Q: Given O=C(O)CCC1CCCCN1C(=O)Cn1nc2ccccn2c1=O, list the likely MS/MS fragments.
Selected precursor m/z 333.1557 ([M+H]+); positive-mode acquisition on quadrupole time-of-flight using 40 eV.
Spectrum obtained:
Dominant, > 30 %: [148.051]
Intermediate, 5–30 %: [78.034 140.108]
Minor, ≤ 5 %: [105.046 120.032 121.040 138.092]
